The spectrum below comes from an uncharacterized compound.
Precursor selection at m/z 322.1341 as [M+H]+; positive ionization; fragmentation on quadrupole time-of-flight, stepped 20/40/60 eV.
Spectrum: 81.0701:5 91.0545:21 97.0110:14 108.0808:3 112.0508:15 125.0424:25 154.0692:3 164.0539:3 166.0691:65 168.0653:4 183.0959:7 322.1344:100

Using [M+H]+, the arithmetic 322.1341 - 1.0073 gives 321.1268 Da for M.
Elemental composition C14H19N5O2S (+2.7 ppm, RDBE 8), picked from 46 formulas within 10 ppm.
MS2 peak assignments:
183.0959 C9H15N2S+, loss of C5H5N3O2
168.0653 C6H8N4O2+, loss of C8H12NS
166.0691 C9H12NS+, loss of C5H8N4O2
154.0692 C8H12NS+, loss of C6H8N4O2
125.0424 C7H9S+, loss of C7H11N5O2
112.0508 C4H6N3O+, loss of C10H14N2OS
97.0110 C5H5S+, loss of C9H15N5O2
Candidate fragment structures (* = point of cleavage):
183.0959 *NCC1CCCc2sc(C)nc21
168.0653 *CNC(=O)Cn1ncn(C)c1=O
166.0691 *CC1CCCc2sc(C)nc21
154.0692 *C1CCCc2sc(C)nc21
Candidate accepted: Cc1nc2c(s1)CCCC2CNC(=O)Cn1ncn(C)c1=O, C14H19N5O2S.
